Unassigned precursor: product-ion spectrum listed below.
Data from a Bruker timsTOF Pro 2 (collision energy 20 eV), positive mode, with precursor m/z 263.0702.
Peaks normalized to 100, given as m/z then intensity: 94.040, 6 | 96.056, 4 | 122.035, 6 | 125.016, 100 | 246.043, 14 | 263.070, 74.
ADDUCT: [M+H]+
FORMULA: C12H11ClN4O
GROUPS: amide, aniline nitrogen, benzene ring, aryl chloride
SMILES: Nc1nccnc1C(=O)NCc1cccc(Cl)c1
NAME: 3-amino-N-[(3-chlorophenyl)methyl]pyrazine-2-carboxamide
